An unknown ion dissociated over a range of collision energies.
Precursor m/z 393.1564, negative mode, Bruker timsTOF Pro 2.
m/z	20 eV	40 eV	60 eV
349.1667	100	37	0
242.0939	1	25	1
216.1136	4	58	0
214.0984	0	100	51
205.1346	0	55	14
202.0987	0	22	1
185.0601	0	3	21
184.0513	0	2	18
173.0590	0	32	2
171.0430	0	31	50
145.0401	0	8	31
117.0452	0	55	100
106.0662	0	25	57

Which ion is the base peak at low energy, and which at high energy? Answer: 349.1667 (C20H21N4O2-) and 117.0452 (C7H5N2-), respectively.
- Precursor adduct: [M-H]-
- Fragmentation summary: 349.1667 C20H21N4O2-; 242.0939 C13H12N3O2-; 216.1136 C12H14N3O-; 214.0984 C12H12N3O-; 205.1346 C12H17N2O-; 202.0987 C11H12N3O-; 184.0513 C10H6N3O-; 145.0401 C8H5N2O-
- What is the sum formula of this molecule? C21H22N4O4
- Can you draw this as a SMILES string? [nH]1nc(C(=O)O)c2cc(C(=O)N(CCC)CC(=O)Nc3ccccc3C)ccc12
